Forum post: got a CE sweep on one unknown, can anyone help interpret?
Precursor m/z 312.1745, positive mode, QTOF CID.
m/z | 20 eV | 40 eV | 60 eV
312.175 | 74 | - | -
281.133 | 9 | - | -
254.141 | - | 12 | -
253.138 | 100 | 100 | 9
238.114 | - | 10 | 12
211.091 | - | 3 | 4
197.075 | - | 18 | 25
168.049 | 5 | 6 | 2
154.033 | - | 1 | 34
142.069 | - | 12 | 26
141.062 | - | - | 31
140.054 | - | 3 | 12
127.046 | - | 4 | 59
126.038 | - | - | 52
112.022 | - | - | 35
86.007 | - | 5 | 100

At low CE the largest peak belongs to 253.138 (C13H21N2OS+); by high CE, 86.007 (C3H4NS+) is largest.
Q: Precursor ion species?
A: [M+H]+
Q: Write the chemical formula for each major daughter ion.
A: 253.138 C13H21N2OS+; 238.114 C12H18N2OS+; 197.075 C9H13N2OS+; 154.033 C7H8NOS+; 142.069 C7H12NS+; 141.062 C7H11NS+; 140.054 C7H10NS+; 127.046 C6H9NS+
Q: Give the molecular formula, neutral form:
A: C15H25N3O2S
Q: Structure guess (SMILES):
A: CNC(=O)C(CC(C)C)NC(=O)c1cnc(C(C)(C)C)s1
